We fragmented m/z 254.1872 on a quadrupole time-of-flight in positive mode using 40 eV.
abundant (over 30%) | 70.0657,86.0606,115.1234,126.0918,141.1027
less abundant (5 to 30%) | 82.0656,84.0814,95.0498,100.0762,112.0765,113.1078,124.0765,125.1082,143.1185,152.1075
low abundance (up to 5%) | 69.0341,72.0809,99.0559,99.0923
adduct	[M+H]+
formula	C13H23N3O2
name	4-[2-(1-aminocyclobutyl)acetyl]-1,3,3-trimethylpiperazin-2-one
smiles	CN1CCN(C(=O)CC2(N)CCC2)C(C)(C)C1=O
